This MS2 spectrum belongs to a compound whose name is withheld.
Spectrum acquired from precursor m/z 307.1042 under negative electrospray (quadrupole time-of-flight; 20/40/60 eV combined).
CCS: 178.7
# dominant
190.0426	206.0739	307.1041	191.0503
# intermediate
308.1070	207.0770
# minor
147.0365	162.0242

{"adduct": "[M-H]-", "precursor_ion": "C14H16FN4OS-", "formula": "C14H17FN4OS", "smiles": "CC(C)c1nnc(NC(=O)c2ccc(N(C)C)c(F)c2)s1", "name": "4-(dimethylamino)-3-fluoro-N-[5-(propan-2-yl)-1,3,4-thiadiazol-2-yl]benzamide"}
